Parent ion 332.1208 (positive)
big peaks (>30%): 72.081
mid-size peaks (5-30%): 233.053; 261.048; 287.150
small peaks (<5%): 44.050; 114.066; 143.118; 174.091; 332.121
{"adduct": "[M+H]+", "neutral_mass": "331.1144", "formula": "C14H16F3N3O3", "precursor_ion": "C14H17F3N3O3+", "fragments": "261.048 C10H8F3N2O3+; 233.053 C9H8F3N2O2+; 143.118 C7H15N2O+; 72.081 C4H10N+", "rdbe": "7", "smiles": "CC(NC(=O)c1c[nH]c(=O)c(C(F)(F)F)c1)C(=O)N1CCCC1", "instrument": "Orbitrap ID-X", "collision_energy": "NCE 15%"}
